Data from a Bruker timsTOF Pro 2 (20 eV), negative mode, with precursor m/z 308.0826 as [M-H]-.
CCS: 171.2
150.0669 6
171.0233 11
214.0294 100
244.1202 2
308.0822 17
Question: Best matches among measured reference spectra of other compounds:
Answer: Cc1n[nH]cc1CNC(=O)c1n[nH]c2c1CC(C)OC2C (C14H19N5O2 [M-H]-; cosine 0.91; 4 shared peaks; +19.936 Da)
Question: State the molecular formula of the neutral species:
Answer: C12H15N5O3S
Question: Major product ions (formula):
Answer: 214.0294 C7H8N3O3S-, 171.0233 C6H7N2O2S-
Question: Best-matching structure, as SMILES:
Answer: CNS(=O)(=O)c1ccc(C(=O)NC(C)c2cc[nH]n2)cn1
